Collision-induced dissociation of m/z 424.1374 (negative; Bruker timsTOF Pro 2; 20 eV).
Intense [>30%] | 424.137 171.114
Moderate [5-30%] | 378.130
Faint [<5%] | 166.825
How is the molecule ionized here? [M+HCOO]-
Formula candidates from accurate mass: C14H22FN3O8 (+0.3 ppm), C18H25N3O2S2 (+1.0 ppm), C17H30ClNO2S2 (-3.8 ppm), C15H23F2N3O4S (+3.9 ppm); 107 CHNOPSFCl formulas within 10 ppm
Top-ranked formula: C18H25N3O2S2
Fragment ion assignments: 378.130 C18H24N3O2S2-, 171.114 C8H15N2O2-
Resolved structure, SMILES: Cc1nc(-c2ccc(CCNC(=O)NC3CCCCC3CO)s2)cs1
